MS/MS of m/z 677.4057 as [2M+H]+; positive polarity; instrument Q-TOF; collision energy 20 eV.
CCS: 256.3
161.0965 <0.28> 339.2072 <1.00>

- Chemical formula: C21H26N2O2
- What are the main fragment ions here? 339.2072 C21H27N2O2+, 161.0965 C11H13O+
- Compound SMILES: Cc1ccc(NCc2cccc3c2OC(C)(C)C3)cc1C(=O)N(C)C
